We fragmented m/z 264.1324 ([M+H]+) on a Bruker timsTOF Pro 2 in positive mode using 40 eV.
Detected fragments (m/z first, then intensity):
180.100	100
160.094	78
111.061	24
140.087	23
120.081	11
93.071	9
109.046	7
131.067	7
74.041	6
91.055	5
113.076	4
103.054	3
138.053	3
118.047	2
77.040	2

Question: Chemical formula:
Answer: C11H16F3N3O
Question: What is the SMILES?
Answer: Cc1noc(CN2CCC(C(F)(F)F)C2(C)C)n1
Question: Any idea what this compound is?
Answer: 5-{[2,2-dimethyl-3-(trifluoromethyl)pyrrolidin-1-yl]methyl}-3-methyl-1,2,4-oxadiazole
